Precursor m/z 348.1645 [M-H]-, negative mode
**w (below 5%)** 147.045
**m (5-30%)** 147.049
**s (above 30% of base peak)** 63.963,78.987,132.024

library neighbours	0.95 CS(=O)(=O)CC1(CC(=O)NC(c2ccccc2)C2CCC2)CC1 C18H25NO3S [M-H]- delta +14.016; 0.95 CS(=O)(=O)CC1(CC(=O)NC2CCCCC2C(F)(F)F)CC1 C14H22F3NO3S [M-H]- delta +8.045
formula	C19H27NO3S
fragments	147.049 C6H11O2S-; 132.024 C5H8O2S-; 78.987 CH3O2S-; 63.963 O2S-
rdbe	7
smiles	c1cccc(CC2(CNC(=O)CC3(CS(C)(=O)=O)CC3)CCC2)c1
name	N-[(1-benzylcyclobutyl)methyl]-2-[1-(methanesulfonylmethyl)cyclopropyl]acetamide
instrument	Bruker timsTOF Pro 2
collision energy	60 eV
ccs	186.5
